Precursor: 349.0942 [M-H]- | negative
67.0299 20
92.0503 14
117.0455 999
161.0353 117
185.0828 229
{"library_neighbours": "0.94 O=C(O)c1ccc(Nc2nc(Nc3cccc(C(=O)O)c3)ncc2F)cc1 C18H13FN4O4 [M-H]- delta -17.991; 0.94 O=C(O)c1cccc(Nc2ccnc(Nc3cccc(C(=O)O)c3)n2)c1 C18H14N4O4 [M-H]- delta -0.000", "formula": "C18H14N4O4", "fragments": "185.0828 C10H9N4-", "smiles": "O=C(O)c1ccc(Nc2nccc(Nc3cccc(C(=O)O)c3)n2)cc1", "instrument": "Orbitrap ID-X", "collision_energy": "60% (normalized)"}
